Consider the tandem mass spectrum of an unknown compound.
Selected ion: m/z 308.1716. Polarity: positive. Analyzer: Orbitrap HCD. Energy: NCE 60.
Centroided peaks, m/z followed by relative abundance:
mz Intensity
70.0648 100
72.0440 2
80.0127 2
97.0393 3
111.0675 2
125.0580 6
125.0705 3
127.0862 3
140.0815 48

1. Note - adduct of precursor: [M+H]+
2. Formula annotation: C14H21N5O3
3. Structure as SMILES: CC(=O)NCC(=O)N1CCC(Oc2ccc(N(C)C)nn2)C1
